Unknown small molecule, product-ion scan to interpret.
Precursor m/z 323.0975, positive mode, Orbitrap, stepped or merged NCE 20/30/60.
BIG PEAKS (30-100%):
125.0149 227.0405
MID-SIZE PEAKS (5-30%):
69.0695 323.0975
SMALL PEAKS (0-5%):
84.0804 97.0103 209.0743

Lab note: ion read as [M+H]+, so M = 323.0975 - 1.0073 = 322.0902 Da.
Of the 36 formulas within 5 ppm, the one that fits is C16H19ClN2OS (-1.4 ppm, RDBE 8).
The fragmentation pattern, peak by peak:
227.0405 C10H12ClN2S+, loss of C6H8O
125.0149 C7H6Cl+, loss of C9H14N2OS; chlorobenzyl
69.0695 C5H9+, loss of C11H11ClN2OS
Rough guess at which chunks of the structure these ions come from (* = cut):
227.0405 *N1CCN=C1SCc1ccc(Cl)cc1
125.0149 *Cc1ccc(Cl)cc1
69.0695 *C1CCCC1
Conclusion: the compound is O=C(C1CCCC1)N1CCN=C1SCc1ccc(Cl)cc1, formula C16H19ClN2OS.
